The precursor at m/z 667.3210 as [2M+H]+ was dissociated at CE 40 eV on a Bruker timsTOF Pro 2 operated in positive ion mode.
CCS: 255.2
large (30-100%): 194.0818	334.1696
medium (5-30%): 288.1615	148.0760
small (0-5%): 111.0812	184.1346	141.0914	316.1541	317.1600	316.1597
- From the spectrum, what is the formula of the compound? C18H23NO5
- Calculated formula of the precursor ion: C36H47N2O10+
- Top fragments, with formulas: 334.1696 C18H24NO5+, 288.1615 C17H22NO3+, 194.0818 C10H12NO3+
- SMILES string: O=C(O)C1c2ccccc2OCCN1C(=O)CCC1CCOCC1
- Library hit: 4-[3-(oxan-4-yl)propanoyl]-2,3,4,5-tetrahydro-1,4-benzoxazepine-5-carboxylic acid
